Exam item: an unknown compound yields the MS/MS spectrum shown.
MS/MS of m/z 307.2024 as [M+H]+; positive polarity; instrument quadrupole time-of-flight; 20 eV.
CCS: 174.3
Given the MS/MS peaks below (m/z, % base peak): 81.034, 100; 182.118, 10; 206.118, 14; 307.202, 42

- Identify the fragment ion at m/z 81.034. C5H5O+
- Which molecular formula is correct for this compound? C17H26N2O3
- Any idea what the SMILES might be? O=C(NCC1CCCO1)N(Cc1ccoc1)C1CCCCC1
